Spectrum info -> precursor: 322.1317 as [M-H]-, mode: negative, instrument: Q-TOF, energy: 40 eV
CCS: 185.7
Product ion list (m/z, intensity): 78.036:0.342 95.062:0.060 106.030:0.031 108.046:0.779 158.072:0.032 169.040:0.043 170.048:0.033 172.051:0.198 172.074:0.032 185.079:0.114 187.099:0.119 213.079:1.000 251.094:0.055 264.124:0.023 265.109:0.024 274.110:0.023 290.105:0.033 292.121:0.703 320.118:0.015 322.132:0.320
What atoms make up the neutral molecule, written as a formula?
C17H17N5O2
Which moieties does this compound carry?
amide, alcohol, pyridine, pyrazole
Give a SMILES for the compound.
Cc1cc(C)n(-c2ccc(NC(=O)c3ccc(CO)nc3)cn2)n1
